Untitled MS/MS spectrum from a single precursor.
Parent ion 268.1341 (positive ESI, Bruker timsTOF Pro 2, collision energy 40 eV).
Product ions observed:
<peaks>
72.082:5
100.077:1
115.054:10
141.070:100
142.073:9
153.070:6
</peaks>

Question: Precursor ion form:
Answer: [M+H-NH3]+
Question: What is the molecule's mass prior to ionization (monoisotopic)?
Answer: 284.1525
Question: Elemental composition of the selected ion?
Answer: C17H18NO2+
Question: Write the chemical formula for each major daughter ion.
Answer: 153.070 C12H9+; 141.070 C11H9+; 72.082 C4H10N+
Question: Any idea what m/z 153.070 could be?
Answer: C12H9+
Question: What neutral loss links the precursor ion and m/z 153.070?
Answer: C5H9NO2
Question: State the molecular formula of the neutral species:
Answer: C17H20N2O2
Question: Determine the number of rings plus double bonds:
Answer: 9
Question: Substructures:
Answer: amide; benzene ring
Question: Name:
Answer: 2,2-dimethyl-3-[2-(naphthalen-1-yl)acetamido]propanamide
Question: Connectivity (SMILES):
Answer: CC(C)(CNC(=O)Cc1cccc2ccccc12)C(N)=O
